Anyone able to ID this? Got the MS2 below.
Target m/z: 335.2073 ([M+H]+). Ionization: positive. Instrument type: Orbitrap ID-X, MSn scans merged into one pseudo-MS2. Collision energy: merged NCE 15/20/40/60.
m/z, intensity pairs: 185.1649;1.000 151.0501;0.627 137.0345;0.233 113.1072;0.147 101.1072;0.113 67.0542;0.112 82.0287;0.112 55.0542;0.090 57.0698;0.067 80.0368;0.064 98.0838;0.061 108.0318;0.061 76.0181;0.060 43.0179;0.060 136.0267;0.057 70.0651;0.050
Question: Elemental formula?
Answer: C17H26N4O3
Question: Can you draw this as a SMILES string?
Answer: N1(C(=O)Nc2ccnc(OC)c2)CCN(C2CCOCC2)CC1C
